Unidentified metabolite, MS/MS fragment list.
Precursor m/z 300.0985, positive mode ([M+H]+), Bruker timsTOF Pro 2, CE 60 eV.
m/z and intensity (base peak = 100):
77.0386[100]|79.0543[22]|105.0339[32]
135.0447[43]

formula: C15H13N3O4
smiles: Cc1occc1-c1nnc(NCc2cccc3c2OCO3)o1
